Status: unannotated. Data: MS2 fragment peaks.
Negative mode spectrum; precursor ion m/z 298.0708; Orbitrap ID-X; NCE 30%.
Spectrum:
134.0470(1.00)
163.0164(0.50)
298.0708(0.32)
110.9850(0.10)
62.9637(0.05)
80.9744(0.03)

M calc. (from [M-H]-): 298.0708 + 1.0073 = 299.0781 Da
23 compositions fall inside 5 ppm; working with C10H14N5O4P (-0.9 ppm; RDBE 7).
Top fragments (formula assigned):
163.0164 C5H8O4P-, loss of C5H5N5
134.0470 C5H4N5-, loss of C5H9O4P
110.9850 CH4O4P-, loss of C9H9N5
80.9744 H2O3P-, loss of C10H11N5O
62.9637 O2P-, loss of C10H13N5O2
Which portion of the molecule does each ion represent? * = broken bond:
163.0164 *CC1(OCP(=O)(O)O)CC1
134.0470 *n1cnc2cnc(N)nc21
110.9850 *OCP(=O)(O)O
80.9744 *P(=O)(O)O
The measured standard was Besifovir (C10H14N5O4P), SMILES Nc1ncc2ncn(CC3(OCP(=O)(O)O)CC3)c2n1.
